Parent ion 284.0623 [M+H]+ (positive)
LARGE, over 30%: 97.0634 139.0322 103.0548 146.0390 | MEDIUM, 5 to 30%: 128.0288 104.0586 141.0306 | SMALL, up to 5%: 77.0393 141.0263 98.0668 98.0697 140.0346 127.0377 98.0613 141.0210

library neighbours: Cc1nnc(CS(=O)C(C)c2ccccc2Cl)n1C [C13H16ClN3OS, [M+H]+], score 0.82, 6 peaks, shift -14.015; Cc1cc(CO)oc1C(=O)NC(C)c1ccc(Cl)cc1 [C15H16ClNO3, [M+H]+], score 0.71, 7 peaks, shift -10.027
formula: C12H14ClN3OS
precursor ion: C12H15ClN3OS+
smiles: CC(c1ccc(Cl)cc1)S(=O)Cc1nncn1C
instrument: Bruker timsTOF Pro 2
collision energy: 40 eV
ccs: 165.5
